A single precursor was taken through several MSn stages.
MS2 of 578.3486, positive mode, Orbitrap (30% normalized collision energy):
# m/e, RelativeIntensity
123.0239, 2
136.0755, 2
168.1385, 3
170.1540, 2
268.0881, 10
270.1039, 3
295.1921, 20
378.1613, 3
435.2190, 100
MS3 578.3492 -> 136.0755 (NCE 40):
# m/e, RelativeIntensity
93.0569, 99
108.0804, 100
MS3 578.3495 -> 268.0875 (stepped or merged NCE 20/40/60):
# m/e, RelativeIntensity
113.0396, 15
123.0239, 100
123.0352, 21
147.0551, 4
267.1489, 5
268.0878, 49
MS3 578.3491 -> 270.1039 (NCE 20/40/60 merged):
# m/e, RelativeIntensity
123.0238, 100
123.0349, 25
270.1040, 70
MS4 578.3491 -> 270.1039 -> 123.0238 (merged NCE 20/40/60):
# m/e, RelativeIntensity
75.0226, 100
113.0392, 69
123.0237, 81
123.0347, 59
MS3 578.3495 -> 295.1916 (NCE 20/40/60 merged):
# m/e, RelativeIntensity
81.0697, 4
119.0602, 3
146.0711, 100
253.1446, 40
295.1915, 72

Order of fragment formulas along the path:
C33H45FN5O3+ -(C18H32N2O2)-> C15H13FN3O+ -(C8H9N3)-> C7H4FO+
C33H45FN5O3+ -(C15H22FNO3)-> C18H23N4+
So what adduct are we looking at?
[M+H]+
Composition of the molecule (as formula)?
C33H44FN5O3
What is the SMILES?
CC(C)NC(=O)C1CCC(n2c(NC(=O)c3ccc(F)cc3)nc3ccc(CN4CCC(C(C)(C)O)CC4)cc32)CC1
Exam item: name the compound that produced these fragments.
Belizatinib
